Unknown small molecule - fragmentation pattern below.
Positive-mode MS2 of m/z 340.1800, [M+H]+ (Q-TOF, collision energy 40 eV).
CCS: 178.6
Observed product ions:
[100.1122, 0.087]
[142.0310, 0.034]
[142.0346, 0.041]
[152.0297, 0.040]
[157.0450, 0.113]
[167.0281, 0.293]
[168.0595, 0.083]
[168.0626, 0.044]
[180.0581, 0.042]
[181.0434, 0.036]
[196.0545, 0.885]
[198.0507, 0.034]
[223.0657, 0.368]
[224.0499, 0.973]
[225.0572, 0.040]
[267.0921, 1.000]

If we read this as [M+H]+, the neutral should be 340.1800 - 1.0073 = 339.1727 Da.
Formula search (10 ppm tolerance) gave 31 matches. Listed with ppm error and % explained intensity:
C15H25N5O2S -0.5 ppm, 99%
C10H26ClN9S +2.0 ppm, 96%
C11H25N5O7 -7.9 ppm, 95%
The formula C15H25N5O2S best accounts for the observed fragments, at -0.5 ppm and RDBE 6.
Explained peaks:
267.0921 C11H15N4O2S+, loss of diethylamine (C4H11N)
224.0499 C9H10N3O2S+, loss of C6H16N2
223.0657 C9H11N4OS+, loss of C6H15NO
196.0545 C8H10N3OS+, loss of C7H16N2O
167.0281 C7H7N2OS+, loss of C8H19N3O
Substructures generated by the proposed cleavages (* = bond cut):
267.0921 *CCNC(=O)Cc1csc(N2CCCNC2=O)n1
224.0499 *C(=O)Cc1csc(N2CCCNC2=O)n1
196.0545 *Cc1csc(N2CCCNC2=O)n1
167.0281 *CCNC(=O)Cc1csc(*)n1
With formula C15H25N5O2S, the structure that explains the spectrum is CCN(CC)CCNC(=O)Cc1csc(N2CCCNC2=O)n1.
